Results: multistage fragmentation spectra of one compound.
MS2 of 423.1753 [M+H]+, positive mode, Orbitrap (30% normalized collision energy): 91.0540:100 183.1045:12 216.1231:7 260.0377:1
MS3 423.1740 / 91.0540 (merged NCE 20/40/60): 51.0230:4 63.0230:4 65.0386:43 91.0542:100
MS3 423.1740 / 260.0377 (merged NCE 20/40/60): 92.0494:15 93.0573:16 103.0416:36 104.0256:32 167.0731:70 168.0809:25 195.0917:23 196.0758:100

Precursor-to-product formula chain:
C24H27N2O3S+, minus C17H20N2O3S gives C7H7+
C24H27N2O3S+, minus C11H17N gives C13H10NO3S+
formula: C24H26N2O3S
smiles: c1ccc(NS(=O)(=O)c2ccc(C(=O)N(CCCC)Cc3ccccc3)cc2)cc1
